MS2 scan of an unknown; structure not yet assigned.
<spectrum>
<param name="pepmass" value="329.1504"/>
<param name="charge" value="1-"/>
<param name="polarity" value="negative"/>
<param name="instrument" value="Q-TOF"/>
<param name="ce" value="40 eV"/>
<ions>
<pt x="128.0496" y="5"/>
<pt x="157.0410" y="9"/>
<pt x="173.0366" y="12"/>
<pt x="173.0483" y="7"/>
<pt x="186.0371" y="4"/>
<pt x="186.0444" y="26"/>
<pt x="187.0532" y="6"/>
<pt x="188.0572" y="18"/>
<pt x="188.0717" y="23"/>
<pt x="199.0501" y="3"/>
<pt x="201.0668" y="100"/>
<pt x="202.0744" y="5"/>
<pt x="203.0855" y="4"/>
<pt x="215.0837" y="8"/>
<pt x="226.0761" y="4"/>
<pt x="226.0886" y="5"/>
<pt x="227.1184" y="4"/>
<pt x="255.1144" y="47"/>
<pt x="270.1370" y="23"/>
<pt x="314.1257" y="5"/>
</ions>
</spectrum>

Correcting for [M-H]-, the parent compound comes out at 329.1504 + 1.0073 = 330.1577 Da.
Formula: C18H22N2O4, -0.9 ppm, RDBE 9 (one of 48 candidates at 10 ppm).
Interpretation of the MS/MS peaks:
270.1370 C16H18N2O2-, loss of C2H3O2
255.1144 C15H15N2O2-, loss of C3H6O2 (methyl acetate or propionic acid)
201.0668 C11H9N2O2-, loss of C7H12O2
188.0717 C11H10NO2-, loss of C7H11NO2
188.0572 C10H8N2O2-, loss of C8H13O2
186.0444 C10H6N2O2-, loss of C8H15O2
157.0410 C9H5N2O-, loss of C9H16O3
Product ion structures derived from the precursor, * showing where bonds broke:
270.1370 *C1CCCN(c2ccnc3cc(OC)c(OC)cc23)C1
201.0668 *N(*)c1ccnc2cc(OC)c(OC)cc12
188.0717 *c1ccnc2cc(OC)c(OC)cc12
All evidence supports C18H22N2O4 with the connectivity COc1cc2nccc(N3CCCC(CC(=O)O)C3)c2cc1OC.
